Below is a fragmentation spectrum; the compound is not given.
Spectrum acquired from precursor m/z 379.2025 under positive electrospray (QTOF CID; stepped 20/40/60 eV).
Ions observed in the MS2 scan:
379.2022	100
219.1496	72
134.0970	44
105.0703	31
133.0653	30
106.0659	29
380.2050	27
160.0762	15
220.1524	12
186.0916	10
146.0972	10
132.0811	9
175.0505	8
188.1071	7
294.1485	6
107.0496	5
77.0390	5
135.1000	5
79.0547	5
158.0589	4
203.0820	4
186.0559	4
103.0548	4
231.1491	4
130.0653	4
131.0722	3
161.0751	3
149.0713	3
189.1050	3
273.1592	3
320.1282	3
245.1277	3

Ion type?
[M+H]+
Which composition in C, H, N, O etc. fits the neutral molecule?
C23H26N2O3
Deduced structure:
CC(C)NC(=O)c1cccc2c1CCCN2C(=O)C1COc2ccccc2C1
Name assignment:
1-(3,4-dihydro-2H-1-benzopyran-3-carbonyl)-N-(propan-2-yl)-1,2,3,4-tetrahydroquinoline-5-carboxamide
